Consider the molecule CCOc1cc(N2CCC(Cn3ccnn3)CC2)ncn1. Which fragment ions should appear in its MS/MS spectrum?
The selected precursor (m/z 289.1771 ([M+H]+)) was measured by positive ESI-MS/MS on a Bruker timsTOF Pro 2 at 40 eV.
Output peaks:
95.0248:4[C4H3N2O+] 98.0972:9[C6H12N+] 124.0511:23[C5H6N3O+] 138.0666:19[C6H8N3O+] 148.0763:5 150.0667:15[C7H8N3O+] 152.0823:8[C7H10N3O+] 163.0861:8[C9H11N2O+] 164.0825:17[C8H10N3O+] 192.1138:100[C10H14N3O+] 220.1450:3[C12H18N3O+]
CCS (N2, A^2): 165.4
